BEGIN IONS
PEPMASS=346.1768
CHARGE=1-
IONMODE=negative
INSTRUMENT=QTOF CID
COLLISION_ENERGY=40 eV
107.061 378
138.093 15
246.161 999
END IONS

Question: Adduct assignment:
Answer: [M-H]-
Question: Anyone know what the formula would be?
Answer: C18H25N3O4
Question: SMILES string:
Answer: CC(C(=O)O)C(=O)Nc1cccc(NC(=O)CN2CCCCCC2)c1
